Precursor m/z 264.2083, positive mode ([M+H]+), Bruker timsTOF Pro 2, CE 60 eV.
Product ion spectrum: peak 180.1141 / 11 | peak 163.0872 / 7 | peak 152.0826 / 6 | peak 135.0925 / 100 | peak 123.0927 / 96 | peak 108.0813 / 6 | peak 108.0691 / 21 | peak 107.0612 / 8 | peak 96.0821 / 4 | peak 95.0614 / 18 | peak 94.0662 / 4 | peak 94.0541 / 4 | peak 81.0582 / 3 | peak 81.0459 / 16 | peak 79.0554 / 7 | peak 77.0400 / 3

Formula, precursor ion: C15H26N3O+
Annotate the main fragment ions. 135.0925 C8H11N2+, 123.0927 C7H11N2+, 108.0691 C6H8N2+
Which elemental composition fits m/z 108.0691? C6H8N2+
What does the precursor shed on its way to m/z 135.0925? C7H15NO
Molecular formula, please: C15H25N3O
Degrees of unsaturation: 5
Does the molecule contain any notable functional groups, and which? amide; imidazole
Top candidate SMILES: CC(NC(=O)Cn1cnc2c1CCCC2)C(C)(C)C
